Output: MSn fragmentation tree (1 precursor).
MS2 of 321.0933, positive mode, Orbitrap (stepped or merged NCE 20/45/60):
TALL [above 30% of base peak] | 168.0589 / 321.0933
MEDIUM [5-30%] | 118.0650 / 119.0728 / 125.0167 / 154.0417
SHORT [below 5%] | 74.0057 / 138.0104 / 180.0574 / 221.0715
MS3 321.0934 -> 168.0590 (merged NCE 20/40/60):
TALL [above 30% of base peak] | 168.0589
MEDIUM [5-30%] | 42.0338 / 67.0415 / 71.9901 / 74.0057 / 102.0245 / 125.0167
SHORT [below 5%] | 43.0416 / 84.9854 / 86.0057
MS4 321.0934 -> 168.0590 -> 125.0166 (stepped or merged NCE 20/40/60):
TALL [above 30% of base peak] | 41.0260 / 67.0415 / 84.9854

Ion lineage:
C15H18ClN4S+ -(C8H8ClN)-> C7H10N3S+ -(C2H5N)-> C5H5N2S+
What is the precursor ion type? [M+H]+. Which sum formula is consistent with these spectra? C15H17ClN4S. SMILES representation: Clc1cccc(N2CCN(c3nnc(C4CC4)s3)CC2)c1.
